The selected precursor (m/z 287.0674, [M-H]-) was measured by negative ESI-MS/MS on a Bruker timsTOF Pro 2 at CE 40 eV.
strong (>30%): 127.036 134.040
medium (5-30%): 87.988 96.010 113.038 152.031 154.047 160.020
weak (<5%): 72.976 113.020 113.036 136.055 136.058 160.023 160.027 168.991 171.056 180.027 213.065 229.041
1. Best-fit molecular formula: C12H14F2N2O2S
2. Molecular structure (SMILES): NC(=O)CSCC(=O)NCCc1cccc(F)c1F
